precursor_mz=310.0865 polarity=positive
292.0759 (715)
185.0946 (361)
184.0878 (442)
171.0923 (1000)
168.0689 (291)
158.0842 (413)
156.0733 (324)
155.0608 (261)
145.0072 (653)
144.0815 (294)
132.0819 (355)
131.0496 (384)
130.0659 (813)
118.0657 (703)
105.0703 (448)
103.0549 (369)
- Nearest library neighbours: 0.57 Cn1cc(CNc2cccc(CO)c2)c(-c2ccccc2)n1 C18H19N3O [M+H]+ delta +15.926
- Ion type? [M+H]+
- So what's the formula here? C13H15N3O4S
- Identify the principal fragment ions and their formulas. 292.0759 C13H14N3O3S+; 145.0072 C4H5N2O2S+; 130.0659 C9H8N+; 118.0657 C8H8N+; 105.0703 C8H9+
- Which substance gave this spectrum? 3-[2-(1-methyl-1H-pyrazole-5-sulfonamido)ethyl]benzoic acid
- SMILES: Cn1nccc1S(=O)(=O)NCCc1cccc(C(=O)O)c1
- Which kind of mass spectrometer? Bruker timsTOF Pro 2
- Collision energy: 40 eV
- Collision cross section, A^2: 159.2
